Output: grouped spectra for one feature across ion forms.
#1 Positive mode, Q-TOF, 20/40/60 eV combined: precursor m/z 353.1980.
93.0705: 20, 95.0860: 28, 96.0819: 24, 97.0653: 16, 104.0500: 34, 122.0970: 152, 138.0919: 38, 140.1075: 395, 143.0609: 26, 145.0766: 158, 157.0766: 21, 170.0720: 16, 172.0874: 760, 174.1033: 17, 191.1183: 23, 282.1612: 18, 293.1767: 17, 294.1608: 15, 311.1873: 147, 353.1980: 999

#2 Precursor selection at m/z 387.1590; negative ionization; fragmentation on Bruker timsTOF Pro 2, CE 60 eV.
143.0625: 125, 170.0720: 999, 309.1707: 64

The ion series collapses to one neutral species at 352.1907 from 353.1980 as [M+H]+, 352.1896 from 387.1590 as [M+Cl]-.
FORMULA: C20H24N4O2
FRAGMENTS: from the [M+Cl]- precursor, 309.1707 C18H21N4O-; 170.0720 C10H8N3-
SMILES: CC(=O)N1CCC(CCC(=O)Nc2cnc(-c3ccccc3)nc2)CC1
